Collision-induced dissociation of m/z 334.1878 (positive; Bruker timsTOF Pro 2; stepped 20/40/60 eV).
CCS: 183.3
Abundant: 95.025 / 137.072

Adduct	[M+H]+
Formula	C16H23N5O3
Name	3-[5-(propan-2-yl)-1,3,4-oxadiazol-2-yl]-4-(1-propyl-1H-pyrazole-4-carbonyl)morpholine
Smiles	CCCn1cc(C(=O)N2CCOCC2c2nnc(C(C)C)o2)cn1
